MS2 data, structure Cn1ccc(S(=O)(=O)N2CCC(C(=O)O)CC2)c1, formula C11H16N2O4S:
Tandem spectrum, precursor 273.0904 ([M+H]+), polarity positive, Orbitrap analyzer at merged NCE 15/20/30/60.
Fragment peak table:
intense [>30%]: 273.090 [C11H17N2O4S+] / 255.080 [C11H15N2O3S+] / 144.011 [C5H6NO2S+] / 112.076 [C6H10NO+] / 96.044 [C5H6NO+]
moderate [5-30%]: 227.085 [C10H15N2O2S+] / 173.038 [C6H9N2O2S+] / 84.081 [C5H10N+] / 80.049 [C5H6N+] / 42.034 [C2H4N+]
faint [<5%]: 82.065 [C5H8N+] / 53.038 [C4H5+]
